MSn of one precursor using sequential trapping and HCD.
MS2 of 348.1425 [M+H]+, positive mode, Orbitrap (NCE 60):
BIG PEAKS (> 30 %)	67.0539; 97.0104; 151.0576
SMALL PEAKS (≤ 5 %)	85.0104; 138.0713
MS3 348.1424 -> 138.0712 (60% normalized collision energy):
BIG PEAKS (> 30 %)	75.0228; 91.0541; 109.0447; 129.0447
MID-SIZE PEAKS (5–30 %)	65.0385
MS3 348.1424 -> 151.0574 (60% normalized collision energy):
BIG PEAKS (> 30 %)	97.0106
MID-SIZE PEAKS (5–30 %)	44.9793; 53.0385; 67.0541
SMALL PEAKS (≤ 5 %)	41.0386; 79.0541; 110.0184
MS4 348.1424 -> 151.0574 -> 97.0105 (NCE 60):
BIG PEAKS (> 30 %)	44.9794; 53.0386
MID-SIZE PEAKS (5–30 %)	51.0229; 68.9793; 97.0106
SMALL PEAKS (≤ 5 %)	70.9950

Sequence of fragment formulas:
C19H23FNO2S+ -(C11H14O2S)-> C8H9FN+
C19H23FNO2S+ -(C10H12FNO2)-> C9H11S+ -(C4H6)-> C5H5S+
Give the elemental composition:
C19H22FNO2S
Compound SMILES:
COC(CNC(=O)C1(c2cccs2)CCCC1)c1cccc(F)c1
